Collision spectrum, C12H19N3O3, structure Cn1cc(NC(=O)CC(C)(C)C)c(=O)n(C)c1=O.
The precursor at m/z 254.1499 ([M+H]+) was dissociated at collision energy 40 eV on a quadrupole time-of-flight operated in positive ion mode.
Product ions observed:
88.0405  3
99.0554  2 "C4H7N2O+"
99.0806  4 "C6H11O+"
112.0876  3 "C5H10N3+"
123.0559  15 "C6H7N2O+"
141.0537  16
156.0775  100 "C6H10N3O2+"
180.0768  26 "C8H10N3O2+"
CCS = 159.7
